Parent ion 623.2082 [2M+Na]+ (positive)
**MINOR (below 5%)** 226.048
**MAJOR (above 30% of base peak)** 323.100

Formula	C16H16N2O4
Precursor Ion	C32H32N4NaO8+
Name	1-{[(1-methoxyisoquinolin-3-yl)formamido]methyl}cyclopropane-1-carboxylic acid
Smiles	COc1nc(C(=O)NCC2(C(=O)O)CC2)cc2ccccc12
Instrument	Bruker timsTOF Pro 2
Collision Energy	40 eV
Ccs	235.0
